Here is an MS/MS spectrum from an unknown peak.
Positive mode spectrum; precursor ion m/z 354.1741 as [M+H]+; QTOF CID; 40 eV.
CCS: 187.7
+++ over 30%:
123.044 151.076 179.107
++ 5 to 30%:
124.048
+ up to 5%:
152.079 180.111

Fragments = 179.107 C11H15O2+; 151.076 C9H11O2+
Formula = C18H27NO4S
Rdbe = 6
Groups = tertiary amine; benzene ring
Smiles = CCOc1ccc(CN2CCC3CCC(C2)S3(=O)=O)cc1OCC
